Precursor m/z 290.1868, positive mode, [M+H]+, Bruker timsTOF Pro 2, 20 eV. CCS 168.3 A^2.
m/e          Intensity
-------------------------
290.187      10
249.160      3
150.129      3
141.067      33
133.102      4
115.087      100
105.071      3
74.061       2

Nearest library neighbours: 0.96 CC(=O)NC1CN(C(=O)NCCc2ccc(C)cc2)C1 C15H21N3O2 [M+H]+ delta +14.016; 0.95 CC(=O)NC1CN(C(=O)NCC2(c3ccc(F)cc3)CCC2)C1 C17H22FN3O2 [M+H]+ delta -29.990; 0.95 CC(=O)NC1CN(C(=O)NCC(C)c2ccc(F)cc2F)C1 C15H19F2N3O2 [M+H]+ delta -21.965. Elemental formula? C16H23N3O2. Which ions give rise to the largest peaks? 141.067 C6H9N2O2+; 133.102 C10H13+; 115.087 C5H11N2O+. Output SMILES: CC(=O)NC1CN(C(=O)NCC(C)c2cccc(C)c2)C1.
